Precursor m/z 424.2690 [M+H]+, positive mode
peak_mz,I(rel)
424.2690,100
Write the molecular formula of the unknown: C23H37NO6. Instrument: Orbitrap ID-X. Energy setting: NCE 20%.
